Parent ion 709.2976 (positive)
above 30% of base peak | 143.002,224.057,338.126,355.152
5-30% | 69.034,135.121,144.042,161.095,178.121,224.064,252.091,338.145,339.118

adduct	[2M+H]+
neutral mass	354.1459
formula	C16H23ClN4O3
fragments	338.126 C16H21ClN3O3+, 252.091 C12H15ClN3O+, 178.121 C11H16NO+, 161.095 C11H13O+, 69.034 C4H5O+
smiles	C1(C(N)=O)CCOC1CC1CCN(C(=O)c2c(Cl)cnn2C)CC1
instrument	Bruker timsTOF Pro 2
collision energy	60 eV
ccs	255.5
